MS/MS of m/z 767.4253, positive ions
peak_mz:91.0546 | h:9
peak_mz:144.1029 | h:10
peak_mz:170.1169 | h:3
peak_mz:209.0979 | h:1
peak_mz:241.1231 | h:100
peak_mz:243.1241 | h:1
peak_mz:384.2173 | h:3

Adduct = [2M+H]+
Formula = C23H29NO4
Diagnostic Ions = 91.0546 = benzyl/tropylium
Smiles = COc1cc(C(C)NC(=O)CC2CCCCO2)ccc1OCc1ccccc1
Instrument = Bruker timsTOF Pro 2
Collision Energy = 40 eV
Ccs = 279.4
